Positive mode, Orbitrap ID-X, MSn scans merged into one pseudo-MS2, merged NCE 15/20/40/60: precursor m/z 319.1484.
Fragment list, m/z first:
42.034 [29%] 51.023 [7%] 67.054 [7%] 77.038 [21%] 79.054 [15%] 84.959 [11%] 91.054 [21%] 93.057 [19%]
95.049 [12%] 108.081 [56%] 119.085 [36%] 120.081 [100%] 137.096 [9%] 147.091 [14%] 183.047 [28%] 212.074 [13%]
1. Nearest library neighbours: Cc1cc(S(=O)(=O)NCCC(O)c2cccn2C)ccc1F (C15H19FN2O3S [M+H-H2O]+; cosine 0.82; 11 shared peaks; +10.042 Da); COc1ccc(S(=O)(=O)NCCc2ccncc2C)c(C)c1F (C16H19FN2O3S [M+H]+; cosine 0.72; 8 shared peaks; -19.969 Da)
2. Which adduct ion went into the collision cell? [M+H-H2O]+
3. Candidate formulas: C14H25FN2O4S (-0.6 ppm), C17H24N2O3S (+2.8 ppm), C14H23ClF2N4O (-3.4 ppm), C15H26FO5P (+4.5 ppm); 23 CHNOPSFCl formulas within 5 ppm
4. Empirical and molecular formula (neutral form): C17H24N2O3S
5. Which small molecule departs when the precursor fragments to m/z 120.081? C9H13NO2S
6. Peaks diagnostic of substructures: 77.038 = phenyl
7. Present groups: alcohol; sulfonamide; benzene ring
8. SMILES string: Cc1cc(C)c(S(=O)(=O)NCCC(O)c2cccn2C)cc1C
